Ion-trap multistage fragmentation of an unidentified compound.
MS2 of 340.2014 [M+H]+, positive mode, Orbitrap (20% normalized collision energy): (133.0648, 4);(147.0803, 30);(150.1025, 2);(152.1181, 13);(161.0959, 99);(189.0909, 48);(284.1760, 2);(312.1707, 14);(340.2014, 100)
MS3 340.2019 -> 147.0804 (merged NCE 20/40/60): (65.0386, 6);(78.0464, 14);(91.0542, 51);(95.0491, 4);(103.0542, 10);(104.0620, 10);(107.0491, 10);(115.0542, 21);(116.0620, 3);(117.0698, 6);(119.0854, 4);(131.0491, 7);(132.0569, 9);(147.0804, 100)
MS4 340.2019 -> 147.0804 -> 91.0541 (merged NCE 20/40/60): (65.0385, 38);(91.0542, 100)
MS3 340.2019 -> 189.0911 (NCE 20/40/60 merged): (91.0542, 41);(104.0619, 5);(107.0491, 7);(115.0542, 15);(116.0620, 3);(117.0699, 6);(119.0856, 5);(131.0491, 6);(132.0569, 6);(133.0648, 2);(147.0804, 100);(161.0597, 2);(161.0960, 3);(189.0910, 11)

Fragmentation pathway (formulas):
C20H26N3O2+ -(C10H15N3O)-> C10H11O+ -(C3H4O)-> C7H7+
C20H26N3O2+ -(C8H13N3)-> C12H13O2+
{"formula": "C20H25N3O2", "smiles": "COc1ccc(C2(C(=O)N3CCC(c4cnn(C)c4)C3)CCC2)cc1"}
